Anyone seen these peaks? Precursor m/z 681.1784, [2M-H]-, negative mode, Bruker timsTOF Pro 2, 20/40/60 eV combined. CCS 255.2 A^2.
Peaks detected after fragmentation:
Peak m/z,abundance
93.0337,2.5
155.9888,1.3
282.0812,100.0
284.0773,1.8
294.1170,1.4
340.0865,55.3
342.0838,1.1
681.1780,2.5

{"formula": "C15H19NO6S", "groups": "carboxylic acid, sulfonamide, benzene ring", "smiles": "CC1(C)OCC2CC21NS(=O)(=O)c1ccc(OCC(=O)O)cc1"}
